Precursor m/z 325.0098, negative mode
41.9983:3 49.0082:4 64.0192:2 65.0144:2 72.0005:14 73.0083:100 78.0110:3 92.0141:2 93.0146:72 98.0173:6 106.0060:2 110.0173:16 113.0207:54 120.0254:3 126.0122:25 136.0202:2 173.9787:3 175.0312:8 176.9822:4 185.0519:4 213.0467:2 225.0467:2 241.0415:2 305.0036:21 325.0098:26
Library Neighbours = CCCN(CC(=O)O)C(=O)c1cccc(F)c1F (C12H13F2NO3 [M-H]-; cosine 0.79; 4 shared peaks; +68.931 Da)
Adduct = [M-H]-
Neutral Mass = 326.0173
Candidate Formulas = C13H8F2N2O4S (-0.6 ppm), C7H16ClFN2O5S2 (-0.7 ppm), C13H6ClF3N4O (-3.5 ppm); 58 CHNOPSFCl formulas within 5 ppm
Formula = C13H8F2N2O4S
Fragments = 305.0036 C13H6FN2O4S-, 113.0207 C6H3F2-, 93.0146 C6H2F-, 73.0083 C6H-, 72.0005 C6-
Smiles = O=S(=O)(Nc1cc(-c2ccoc2)no1)c1ccc(F)cc1F
Name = 2,4-DIFLUORO-N-[3-(FURAN-3-YL)-1,2-OXAZOL-5-YL]BENZENE-1-SULFONAMIDE
Instrument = Orbitrap ID-X, MSn scans merged into one pseudo-MS2
Collision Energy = merged NCE 20/30/40/45/60
